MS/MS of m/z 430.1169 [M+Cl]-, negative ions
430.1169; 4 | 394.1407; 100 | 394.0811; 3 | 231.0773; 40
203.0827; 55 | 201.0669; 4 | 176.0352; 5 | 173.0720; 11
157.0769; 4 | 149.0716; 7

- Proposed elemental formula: C21H21N3O5
- What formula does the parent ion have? C21H21ClN3O5-
- Compute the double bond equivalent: 13
- Compound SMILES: O=C(Nc1cnc2c(c1)COCC2)C1CC(=O)N(c2ccc3c(c2)OCCO3)C1
- MS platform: Orbitrap ID-X
- CE: merged NCE 15/20/60
